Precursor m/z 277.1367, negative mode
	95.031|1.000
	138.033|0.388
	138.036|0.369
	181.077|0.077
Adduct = [M-H]-
Formula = C15H19FN2O2
Precursor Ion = C15H18FN2O2-
Smiles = C=CC(C)(C)C(=O)NCCNC(=O)c1ccc(F)cc1
Name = N-{2-[(4-fluorophenyl)formamido]ethyl}-2,2-dimethylbut-3-enamide
Instrument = Bruker timsTOF Pro 2
Collision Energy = 40 eV
Ccs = 166.5
